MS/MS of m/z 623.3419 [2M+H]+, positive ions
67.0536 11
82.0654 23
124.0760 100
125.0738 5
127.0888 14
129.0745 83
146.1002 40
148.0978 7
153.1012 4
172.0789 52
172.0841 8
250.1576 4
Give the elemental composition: C15H25N3O2S. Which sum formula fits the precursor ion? C30H51N6O4S2+. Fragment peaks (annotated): 172.0789 C8H14NOS+, 146.1002 C7H16NS+, 129.0745 C7H13S+, 124.0760 C7H10NO+, 82.0654 C5H8N+. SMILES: CCSC1CCC(NC(=O)NC(C)c2c(C)noc2C)C1. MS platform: Bruker timsTOF Pro 2. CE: 60 eV. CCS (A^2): 249.2.
